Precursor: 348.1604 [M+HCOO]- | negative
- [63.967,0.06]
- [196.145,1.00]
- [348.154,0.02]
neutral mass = 303.1617
candidate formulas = C13H22F5NO (+0.1 ppm), C13H25N3O3S (+1.8 ppm), C15H26ClNO3 (+6.8 ppm); 19 CHNOPSFCl formulas within 10 ppm
formula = C13H25N3O3S
precursor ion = C14H26N3O5S-
smiles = C=C(C)CN1CCC(NC(=O)NCCS(C)(=O)=O)CC1
instrument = Bruker timsTOF Pro 2
collision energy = 20 eV
ccs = 187.7
